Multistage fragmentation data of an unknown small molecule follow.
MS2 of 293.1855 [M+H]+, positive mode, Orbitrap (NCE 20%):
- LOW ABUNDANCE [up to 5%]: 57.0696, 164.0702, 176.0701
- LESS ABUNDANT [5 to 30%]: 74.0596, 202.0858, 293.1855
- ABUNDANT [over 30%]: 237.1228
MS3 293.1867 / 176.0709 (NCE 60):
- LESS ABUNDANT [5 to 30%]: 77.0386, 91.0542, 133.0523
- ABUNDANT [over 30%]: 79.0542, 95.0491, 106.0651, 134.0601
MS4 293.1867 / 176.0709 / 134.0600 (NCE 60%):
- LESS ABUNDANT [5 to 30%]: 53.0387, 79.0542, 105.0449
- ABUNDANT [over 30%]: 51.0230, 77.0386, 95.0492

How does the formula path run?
C16H25N2O3+, minus C6H15NO gives C10H10NO2+, minus C2H2O gives C8H8NO+
What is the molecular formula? C16H24N2O3. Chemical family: Hydroquinolines. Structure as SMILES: O(CC(O)CNC(C)(C)C)c1cccc2c1CCC(=O)N2. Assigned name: Carteolol.
